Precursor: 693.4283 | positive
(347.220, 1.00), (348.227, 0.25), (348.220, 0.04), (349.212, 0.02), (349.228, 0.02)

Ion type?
[2M+H]+
Provide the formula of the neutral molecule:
C17H26N6O2
Fragment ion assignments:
347.220 C17H27N6O2+
Instrument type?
Bruker timsTOF Pro 2
Collision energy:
20 eV
CCS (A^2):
266.0
